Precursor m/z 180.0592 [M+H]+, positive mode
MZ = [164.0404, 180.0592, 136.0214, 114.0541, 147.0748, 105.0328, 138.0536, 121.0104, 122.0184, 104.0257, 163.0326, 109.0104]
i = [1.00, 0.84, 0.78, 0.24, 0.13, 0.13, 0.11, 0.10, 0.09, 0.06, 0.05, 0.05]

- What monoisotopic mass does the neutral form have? 179.0517
- Formula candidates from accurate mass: C8H9N3S (+1.1 ppm), C7H11ClFNO (+3.4 ppm), C6H11FNO2P (+4.4 ppm)
- MolecularFormula: C8H9N3S
- Calc. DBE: 6
- Structural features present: benzene ring; thiazole
- Please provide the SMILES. Cn1c(=NN)sc2ccccc21
- What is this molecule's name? Besthorn's hydrazone
- Which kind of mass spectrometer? Orbitrap ID-X
- Which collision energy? stepped or merged NCE 20/30/60
